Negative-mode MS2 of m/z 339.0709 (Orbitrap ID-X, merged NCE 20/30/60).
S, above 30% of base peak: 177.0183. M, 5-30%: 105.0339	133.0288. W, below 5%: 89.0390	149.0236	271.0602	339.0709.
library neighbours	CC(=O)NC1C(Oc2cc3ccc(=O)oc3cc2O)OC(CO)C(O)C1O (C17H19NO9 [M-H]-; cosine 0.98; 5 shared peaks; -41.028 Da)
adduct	[M-H]-
formula	C15H16O9
fragments	271.0602 C15H11O5-; 177.0183 C9H5O4-; 133.0288 C8H5O2-
np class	Shikimates and Phenylpropanoids; Coumarins
name	Cichoriin
smiles	O=c1ccc2cc(O)c(OC3OC(CO)C(O)C(O)C3O)cc2o1
reported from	Taraxacum officinale, Cichorium intybus, Fraxinus ornus, Fraxinus insularis, among others
